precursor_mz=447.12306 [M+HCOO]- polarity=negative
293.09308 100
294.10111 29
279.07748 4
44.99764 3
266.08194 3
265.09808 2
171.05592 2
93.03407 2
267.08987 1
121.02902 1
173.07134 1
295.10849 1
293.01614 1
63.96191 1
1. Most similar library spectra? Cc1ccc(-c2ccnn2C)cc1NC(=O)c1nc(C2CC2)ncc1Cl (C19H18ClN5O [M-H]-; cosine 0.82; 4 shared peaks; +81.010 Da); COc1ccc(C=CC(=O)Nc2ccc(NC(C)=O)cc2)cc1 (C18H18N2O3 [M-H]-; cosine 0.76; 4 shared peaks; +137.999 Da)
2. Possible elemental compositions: C20H22N2O5S (-0.2 ppm), C13H22N8O3S2 (-1.9 ppm), C13H24F5O6P (+4.5 ppm); 91 CHNOPSFCl formulas within 5 ppm
3. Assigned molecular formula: C20H22N2O5S
4. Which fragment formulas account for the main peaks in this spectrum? 293.09308 C17H13N2O3-, 279.07748 C16H11N2O3-
5. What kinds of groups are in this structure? amide; aniline nitrogen; sulfonamide; benzene ring
6. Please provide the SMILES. CCCS(=O)(=O)N1CCCc2ccc(NC(=O)c3ccc4c(c3)OCO4)cc21
7. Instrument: Orbitrap ID-X
8. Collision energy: NCE 60%
